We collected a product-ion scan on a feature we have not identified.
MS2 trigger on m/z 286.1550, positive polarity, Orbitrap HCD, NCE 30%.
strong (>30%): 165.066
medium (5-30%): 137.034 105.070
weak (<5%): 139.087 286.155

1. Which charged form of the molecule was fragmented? [M+H]+
2. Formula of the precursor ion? C16H20N3O2+
3. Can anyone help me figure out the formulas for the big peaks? 165.066 C8H9N2O2+, 139.087 C7H11N2O+, 137.034 C6H5N2O2+, 105.070 C8H9+
4. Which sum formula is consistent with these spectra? C16H19N3O2
5. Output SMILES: CCn1cc(NC(=O)NC(C)c2ccccc2)ccc1=O
